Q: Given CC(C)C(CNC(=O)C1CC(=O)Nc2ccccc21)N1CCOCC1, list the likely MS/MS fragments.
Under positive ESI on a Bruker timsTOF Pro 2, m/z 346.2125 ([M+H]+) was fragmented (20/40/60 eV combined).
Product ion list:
69.070 35
86.097 23
88.076 36
100.076 23
114.092 29
118.065 68
128.050 362
146.061 999
174.056 251
191.082 122
203.082 88
259.145 332
346.213 817
CCS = 177.1
